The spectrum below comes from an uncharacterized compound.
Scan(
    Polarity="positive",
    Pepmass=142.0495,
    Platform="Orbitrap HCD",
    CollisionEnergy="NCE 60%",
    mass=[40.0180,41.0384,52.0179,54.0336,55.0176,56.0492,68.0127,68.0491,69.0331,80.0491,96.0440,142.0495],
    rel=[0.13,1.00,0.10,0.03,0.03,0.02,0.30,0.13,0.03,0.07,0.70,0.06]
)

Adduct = [M+H]+
Formula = C6H7NO3
Smiles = CCc1nc(C(=O)O)co1
